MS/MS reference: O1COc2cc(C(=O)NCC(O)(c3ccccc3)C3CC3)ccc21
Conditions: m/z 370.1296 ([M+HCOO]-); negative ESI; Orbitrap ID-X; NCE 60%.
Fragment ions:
# tall, > 30 %
44.9979
# medium, 5–30 %
91.0188 109.0295 246.0777
# short, ≤ 5 %
41.9983 121.0295 124.0404 148.0406 164.0353
